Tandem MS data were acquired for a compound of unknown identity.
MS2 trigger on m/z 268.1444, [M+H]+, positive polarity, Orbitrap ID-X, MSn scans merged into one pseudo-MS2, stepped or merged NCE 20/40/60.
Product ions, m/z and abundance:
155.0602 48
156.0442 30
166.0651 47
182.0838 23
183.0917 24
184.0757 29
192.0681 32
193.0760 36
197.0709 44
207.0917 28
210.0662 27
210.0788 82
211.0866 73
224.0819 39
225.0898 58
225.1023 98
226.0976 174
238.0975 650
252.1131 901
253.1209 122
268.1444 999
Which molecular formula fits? C16H17N3O
Predicted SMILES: CC(C)c1cc(-c2cncn2C)c2cccc(O)c2n1
